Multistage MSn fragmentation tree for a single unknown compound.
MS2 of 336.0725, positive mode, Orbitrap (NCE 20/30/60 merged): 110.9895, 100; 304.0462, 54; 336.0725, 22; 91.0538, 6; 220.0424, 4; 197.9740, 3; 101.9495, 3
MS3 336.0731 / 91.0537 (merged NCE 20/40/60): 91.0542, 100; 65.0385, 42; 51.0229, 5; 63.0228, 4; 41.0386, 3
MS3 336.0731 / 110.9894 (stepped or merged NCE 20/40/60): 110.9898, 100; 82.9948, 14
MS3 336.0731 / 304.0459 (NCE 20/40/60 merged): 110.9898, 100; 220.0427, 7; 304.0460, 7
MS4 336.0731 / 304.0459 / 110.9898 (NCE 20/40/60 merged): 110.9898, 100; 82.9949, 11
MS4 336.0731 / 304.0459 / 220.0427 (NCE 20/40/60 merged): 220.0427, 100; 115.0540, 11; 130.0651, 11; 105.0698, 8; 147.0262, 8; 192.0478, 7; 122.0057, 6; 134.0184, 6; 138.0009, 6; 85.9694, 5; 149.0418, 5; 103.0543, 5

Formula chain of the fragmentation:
C16H18NO3S2+, minus C11H15NO2S gives C5H3OS+
C16H18NO3S2+, minus CH4O gives C15H14NO2S2+, minus C10H11NOS gives C5H3OS+
C16H18NO3S2+, minus CH4O gives C15H14NO2S2+, minus C4H4S gives C11H10NO2S+
{"adduct": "[M+H]+", "formula": "C16H17NO3S2", "smiles": "COC(=O)c1c(NC(=O)c2cccs2)sc2c1CCC(C)C2"}
